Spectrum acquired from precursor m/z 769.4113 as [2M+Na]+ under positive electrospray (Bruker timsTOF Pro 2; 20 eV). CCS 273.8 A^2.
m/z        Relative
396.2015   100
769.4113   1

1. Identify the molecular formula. C19H27N5O3
2. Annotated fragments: 396.2015 C19H27N5NaO3+
3. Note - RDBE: 9
